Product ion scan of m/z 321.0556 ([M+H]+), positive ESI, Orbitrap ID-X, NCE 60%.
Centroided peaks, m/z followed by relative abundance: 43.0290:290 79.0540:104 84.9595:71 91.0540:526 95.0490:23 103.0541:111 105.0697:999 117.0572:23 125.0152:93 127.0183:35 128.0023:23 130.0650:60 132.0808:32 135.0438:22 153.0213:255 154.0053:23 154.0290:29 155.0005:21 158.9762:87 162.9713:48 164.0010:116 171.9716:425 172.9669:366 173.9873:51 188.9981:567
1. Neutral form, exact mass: 320.0483
2. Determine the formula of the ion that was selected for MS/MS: C16H15Cl2N2O+
3. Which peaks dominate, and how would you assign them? 188.9981 C7H7Cl2N2+, 171.9716 C7H4Cl2N+, 105.0697 C8H9+, 91.0540 C7H7+, 43.0290 CH3N2+
4. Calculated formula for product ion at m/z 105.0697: C8H9+
5. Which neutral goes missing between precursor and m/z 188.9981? C9H8O
6. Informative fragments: 125.0152 = chlorobenzyl; 91.0540 = benzyl/tropylium
7. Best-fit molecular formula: C16H14Cl2N2O
8. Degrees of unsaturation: 10
9. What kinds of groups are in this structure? amide, benzene ring, aryl chloride
10. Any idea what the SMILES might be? c1(Cl)c(Cl)cccc1C=NNC(=O)CCc1ccccc1
